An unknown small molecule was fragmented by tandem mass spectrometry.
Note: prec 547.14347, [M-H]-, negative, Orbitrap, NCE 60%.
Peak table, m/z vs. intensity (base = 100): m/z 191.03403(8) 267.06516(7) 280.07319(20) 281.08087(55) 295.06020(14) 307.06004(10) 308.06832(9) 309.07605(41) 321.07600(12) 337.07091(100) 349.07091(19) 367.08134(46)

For [M-H]- the neutral molecule weighs 547.14347 + 1.0073 = 548.1507.
Tolerance 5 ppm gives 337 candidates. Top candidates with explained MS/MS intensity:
C28H22F2N4O6 0.0 ppm, 100%
C25H25N8O3PS -0.1 ppm, 100%
C26H24F4N4O3S +0.4 ppm, 100%
C30H28O8S +0.5 ppm, 100%
C26H28O13 -4.1 ppm, 100%
Tied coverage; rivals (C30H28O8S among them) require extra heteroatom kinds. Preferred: C26H28O13, -4.1 ppm, RDBE 13.
Fragment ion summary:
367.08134 C20H15O7-, loss of a hexose (C6H12O6)
337.07091 C19H13O6-, loss of C7H14O7
309.07605 C18H13O5-, loss of C8H14O8
281.08087 C17H13O4-, loss of C9H14O9
280.07319 C17H12O4-, loss of C9H15O9
Natural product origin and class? Shikimates and Phenylpropanoids / Flavonoids / Flavones
Q: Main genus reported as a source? Scutellaria
Best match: Chrysin 6-C-glucoside 8-C-arabinoside (C26H28O13), SMILES O=c1cc(-c2ccccc2)oc2c(C3OCC(O)C(O)C3O)c(O)c(C3OC(CO)C(O)C(O)C3O)c(O)c12
